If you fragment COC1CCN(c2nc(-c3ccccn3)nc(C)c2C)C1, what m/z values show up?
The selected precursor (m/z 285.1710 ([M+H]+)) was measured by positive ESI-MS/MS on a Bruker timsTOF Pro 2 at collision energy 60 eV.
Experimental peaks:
#1 78.034[30] C5H4N+
#2 105.045[100] C6H5N2+
#3 106.053[22] C6H6N2+
#4 143.061[27] C9H7N2+
#5 211.099[35] C12H11N4+
#6 213.114[41] C12H13N4+
#7 223.099[27] C13H11N4+
#8 225.114[49] C13H13N4+
